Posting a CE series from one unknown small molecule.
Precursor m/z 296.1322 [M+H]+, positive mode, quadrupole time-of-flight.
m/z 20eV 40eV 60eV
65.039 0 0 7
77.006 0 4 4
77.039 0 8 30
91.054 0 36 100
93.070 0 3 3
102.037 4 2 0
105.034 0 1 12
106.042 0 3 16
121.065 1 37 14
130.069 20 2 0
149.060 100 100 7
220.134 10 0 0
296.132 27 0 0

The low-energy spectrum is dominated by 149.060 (C9H9O2+), the high-energy spectrum by 91.054 (C7H7+).
Q: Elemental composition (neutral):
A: C15H21NO3S
Q: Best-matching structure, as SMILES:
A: COc1cc(C(=O)N2CCS(=O)C(C)(C)C2)ccc1C
